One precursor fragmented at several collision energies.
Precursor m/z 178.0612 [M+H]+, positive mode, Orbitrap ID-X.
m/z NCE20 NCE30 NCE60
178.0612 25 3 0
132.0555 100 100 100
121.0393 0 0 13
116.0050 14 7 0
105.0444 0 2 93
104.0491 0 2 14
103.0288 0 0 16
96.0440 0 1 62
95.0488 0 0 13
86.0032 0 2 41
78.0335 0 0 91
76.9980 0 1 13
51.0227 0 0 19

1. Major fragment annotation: 132.0555 C7H6N3+, 103.0288 C6H3N2+
2. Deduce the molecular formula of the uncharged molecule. C8H7N3O2
3. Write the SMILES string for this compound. O=C(O)Cn1ncc2cccnc21
